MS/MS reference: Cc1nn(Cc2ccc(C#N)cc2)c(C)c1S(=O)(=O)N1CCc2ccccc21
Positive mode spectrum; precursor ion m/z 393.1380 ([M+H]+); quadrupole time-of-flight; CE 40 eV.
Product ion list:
(89.0390, 7.7); (116.0498, 100.0); (118.0655, 53.2); (119.0733, 28.4); (159.0229, 13.0); (211.1111, 26.2); (233.1079, 8.4); (234.1157, 19.3)
CCS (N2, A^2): 194.3
